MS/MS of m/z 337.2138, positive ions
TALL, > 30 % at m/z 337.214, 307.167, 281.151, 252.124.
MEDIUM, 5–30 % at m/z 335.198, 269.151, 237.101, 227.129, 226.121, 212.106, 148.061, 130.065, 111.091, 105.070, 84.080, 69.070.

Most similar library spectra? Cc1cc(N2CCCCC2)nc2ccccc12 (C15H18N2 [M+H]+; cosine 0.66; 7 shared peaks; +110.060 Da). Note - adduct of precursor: [M+H]+. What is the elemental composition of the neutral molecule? C19H24N6. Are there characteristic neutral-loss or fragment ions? 84.080 = tetrahydropyridinium (piperidine type). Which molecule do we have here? N-(2,4-dimethylphenyl)-1-methyl-6-(piperidin-1-yl)-1H-pyrazolo[3,4-d]pyrimidin-4-amine. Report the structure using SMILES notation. Cc1ccc(Nc2nc(N3CCCCC3)nc3c2cnn3C)c(C)c1. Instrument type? Orbitrap ID-X. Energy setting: NCE 60.
